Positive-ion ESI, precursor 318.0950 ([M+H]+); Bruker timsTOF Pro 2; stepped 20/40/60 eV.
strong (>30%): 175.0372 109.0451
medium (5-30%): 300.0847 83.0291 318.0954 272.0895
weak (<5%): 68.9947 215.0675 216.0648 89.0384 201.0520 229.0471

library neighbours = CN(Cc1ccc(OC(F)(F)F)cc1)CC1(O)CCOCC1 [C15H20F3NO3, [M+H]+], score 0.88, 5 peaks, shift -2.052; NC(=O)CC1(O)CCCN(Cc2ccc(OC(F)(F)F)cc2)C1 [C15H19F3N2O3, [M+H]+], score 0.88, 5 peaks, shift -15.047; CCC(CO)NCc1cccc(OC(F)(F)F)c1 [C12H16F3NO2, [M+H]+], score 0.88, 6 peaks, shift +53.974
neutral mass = 317.0875
formula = C14H14F3NO4
rdbe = 7
smiles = CN(Cc1cccc(OC(F)(F)F)c1)C(=O)C1CC1C(=O)O
name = 2-[methyl({[3-(trifluoromethoxy)phenyl]methyl})carbamoyl]cyclopropane-1-carboxylic acid
